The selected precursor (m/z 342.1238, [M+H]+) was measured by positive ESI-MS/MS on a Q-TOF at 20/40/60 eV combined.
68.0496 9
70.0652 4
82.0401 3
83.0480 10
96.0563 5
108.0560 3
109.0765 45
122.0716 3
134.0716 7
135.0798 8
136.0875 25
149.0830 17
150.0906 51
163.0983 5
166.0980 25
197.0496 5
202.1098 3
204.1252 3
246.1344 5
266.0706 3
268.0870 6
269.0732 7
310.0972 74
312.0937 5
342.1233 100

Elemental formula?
C13H19N5O4S
Assigned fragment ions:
310.0972 C12H16N5O3S+; 166.0980 C8H12N3O+; 149.0830 C7H9N4+; 136.0875 C7H10N3+; 68.0496 C4H6N+
Connectivity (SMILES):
n1c(COC)nn2c1C(NS(=O)(=O)c1c(C)noc1C)CCC2
